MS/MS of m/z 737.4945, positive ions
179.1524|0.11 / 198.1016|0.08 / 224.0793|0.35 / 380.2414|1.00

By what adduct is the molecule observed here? [2M+Na]+. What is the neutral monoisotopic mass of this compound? 357.2529. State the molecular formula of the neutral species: C20H31N5O. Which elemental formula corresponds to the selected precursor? C40H62N10NaO2+. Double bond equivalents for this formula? 8. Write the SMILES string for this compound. CC(C)CN1CCC(NC(=O)NCCc2nn(C)c3ccccc23)CC1. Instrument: Bruker timsTOF Pro 2. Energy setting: 60 eV. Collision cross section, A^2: 286.4.
